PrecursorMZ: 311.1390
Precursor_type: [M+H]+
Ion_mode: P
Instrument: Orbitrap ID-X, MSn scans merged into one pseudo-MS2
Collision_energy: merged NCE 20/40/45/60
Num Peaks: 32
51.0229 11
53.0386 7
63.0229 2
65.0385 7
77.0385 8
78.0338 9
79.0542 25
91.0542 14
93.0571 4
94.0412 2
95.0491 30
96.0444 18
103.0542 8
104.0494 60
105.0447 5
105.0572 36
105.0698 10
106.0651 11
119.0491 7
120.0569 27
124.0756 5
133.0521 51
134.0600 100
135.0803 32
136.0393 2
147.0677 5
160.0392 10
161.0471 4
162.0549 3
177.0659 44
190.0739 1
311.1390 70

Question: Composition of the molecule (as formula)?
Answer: C18H18N2O3
Question: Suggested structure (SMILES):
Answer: COc1ccc(CCNC(=O)c2cc3nc(C)ccc3o2)cc1
